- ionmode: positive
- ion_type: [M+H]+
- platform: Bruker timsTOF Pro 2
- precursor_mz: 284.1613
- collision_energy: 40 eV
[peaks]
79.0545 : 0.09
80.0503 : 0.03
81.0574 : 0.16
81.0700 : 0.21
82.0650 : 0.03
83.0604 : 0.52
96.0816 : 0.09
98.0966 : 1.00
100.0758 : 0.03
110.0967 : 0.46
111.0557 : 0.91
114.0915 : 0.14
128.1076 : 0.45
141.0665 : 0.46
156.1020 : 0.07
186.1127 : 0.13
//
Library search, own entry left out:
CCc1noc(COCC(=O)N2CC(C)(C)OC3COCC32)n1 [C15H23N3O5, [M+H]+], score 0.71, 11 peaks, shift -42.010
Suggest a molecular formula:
C13H21N3O4
Which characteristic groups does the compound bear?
amide; alcohol; piperidine
Write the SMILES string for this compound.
C1(C)CCC(O)CN1C(=O)COCc1nc(CC)no1
